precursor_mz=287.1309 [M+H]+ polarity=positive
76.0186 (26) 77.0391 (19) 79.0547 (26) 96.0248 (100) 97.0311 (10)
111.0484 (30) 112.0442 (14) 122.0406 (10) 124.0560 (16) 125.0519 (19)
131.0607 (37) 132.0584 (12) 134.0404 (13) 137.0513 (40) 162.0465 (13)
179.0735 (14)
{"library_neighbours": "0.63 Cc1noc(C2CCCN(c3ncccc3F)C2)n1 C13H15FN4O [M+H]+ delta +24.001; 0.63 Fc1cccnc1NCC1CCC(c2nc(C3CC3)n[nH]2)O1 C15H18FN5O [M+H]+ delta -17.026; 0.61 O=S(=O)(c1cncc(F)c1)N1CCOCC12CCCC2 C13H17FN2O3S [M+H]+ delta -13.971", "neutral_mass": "286.1230", "formula": "C15H15FN4O", "fragments": "96.0248 C5H3FN+; 79.0547 C6H7+; 76.0186 C5H2N+", "smiles": "O=C(Nc1ccn(-c2ncccc2F)n1)C1CC12CCC2", "instrument": "Bruker timsTOF Pro 2", "collision_energy": "60 eV", "ccs": "167.3"}
